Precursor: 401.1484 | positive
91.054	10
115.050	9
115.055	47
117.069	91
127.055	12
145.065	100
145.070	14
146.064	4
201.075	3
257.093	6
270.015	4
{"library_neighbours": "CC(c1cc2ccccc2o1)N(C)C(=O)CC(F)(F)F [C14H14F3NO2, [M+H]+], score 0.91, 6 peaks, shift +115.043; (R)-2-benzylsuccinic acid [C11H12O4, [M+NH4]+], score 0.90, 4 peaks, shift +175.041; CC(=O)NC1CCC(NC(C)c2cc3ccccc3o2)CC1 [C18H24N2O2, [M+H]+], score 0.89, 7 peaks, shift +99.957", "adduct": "[M+Na]+", "candidate_formulas": "C13H29Cl2FN4O3 (-2.4 ppm), C22H22N2O4 (+3.2 ppm), C19H23F5O2 (-7.0 ppm), C15H27N2O7P (+9.5 ppm); 98 CHNOPSFCl formulas within 10 ppm", "formula": "C22H22N2O4", "precursor_ion": "C22H22N2NaO4+", "smiles": "CC(NC(=O)COc1cccc(N2CCCC2=O)c1)c1cc2ccccc2o1", "instrument": "Bruker timsTOF Pro 2", "collision_energy": "60 eV", "ccs": "182.9"}
